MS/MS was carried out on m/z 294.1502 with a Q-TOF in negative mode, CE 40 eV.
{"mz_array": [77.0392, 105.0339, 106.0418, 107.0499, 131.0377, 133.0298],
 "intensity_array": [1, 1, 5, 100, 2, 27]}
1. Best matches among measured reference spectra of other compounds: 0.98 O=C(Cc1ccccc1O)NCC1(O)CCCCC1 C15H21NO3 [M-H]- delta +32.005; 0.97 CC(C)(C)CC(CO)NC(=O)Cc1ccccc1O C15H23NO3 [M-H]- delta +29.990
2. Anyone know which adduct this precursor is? [M-H]-
3. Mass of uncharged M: 295.1572
4. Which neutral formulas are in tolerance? C19H21NO2 (+0.8 ppm), C13H27Cl2N3 (-2.5 ppm), C13H26ClNO4 (+8.3 ppm), C12H26NO5P (+8.9 ppm), C17H20F3N (+9.1 ppm); 20 CHNOPSFCl formulas within 10 ppm
5. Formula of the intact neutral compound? C19H21NO2
6. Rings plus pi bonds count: 10
7. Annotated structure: Cc1ccccc1C1(CNC(=O)Cc2ccccc2O)CC1
